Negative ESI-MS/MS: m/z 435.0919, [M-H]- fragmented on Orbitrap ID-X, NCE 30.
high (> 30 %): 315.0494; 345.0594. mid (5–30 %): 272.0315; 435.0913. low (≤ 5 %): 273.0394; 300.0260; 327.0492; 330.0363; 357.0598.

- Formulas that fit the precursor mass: C16H20Cl2F2N6O2 (-0.3 ppm), C17H26ClN2O5PS (+0.7 ppm), C15H28ClF2N2O2PS2 (+1.2 ppm), C20H20O11 (-3.2 ppm), C19H27Cl2FN2S2 (+3.4 ppm); 152 CHNOPSFCl formulas within 5 ppm
- Formula: C20H20O11
- Molecular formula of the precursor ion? C20H19O11-
- Which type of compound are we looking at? 1-benzopyrans
- Which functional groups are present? phenol, alcohol, methoxy, benzene ring
- Structure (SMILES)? COc1c(O)ccc2c(=O)c3c(O)c(C4OC(CO)C(O)C(O)C4O)c(O)cc3oc12
- Compound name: Irisxanthone
